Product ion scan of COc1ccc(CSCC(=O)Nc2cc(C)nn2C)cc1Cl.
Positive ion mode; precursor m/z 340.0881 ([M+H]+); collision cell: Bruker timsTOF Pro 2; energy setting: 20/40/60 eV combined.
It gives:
S, > 30 %:
155.027 [C8H8ClO+] / 340.089 [C15H19ClN3O2S+]
M, 5–30 %:
77.040 [C6H5+] / 105.034 [C7H5O+] / 112.088 [C5H10N3+] / 138.067 [C6H8N3O+]
